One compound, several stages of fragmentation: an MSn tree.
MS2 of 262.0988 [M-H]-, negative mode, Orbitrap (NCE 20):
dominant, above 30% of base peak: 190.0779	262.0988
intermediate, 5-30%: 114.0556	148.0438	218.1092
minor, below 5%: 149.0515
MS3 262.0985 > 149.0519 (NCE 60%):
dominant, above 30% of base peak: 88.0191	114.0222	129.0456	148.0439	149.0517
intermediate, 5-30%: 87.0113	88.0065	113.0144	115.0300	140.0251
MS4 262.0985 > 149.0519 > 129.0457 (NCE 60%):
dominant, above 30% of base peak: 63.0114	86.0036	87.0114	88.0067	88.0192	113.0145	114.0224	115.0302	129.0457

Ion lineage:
C13H13FN3O2- -(C5H7NO2)-> C8H6FN2- -(FH)-> C8H5N2-
Q: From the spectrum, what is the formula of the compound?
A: C13H14FN3O2
Q: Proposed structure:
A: O=C(O)C1CCCN1Cc1nc2c(F)cccc2[nH]1
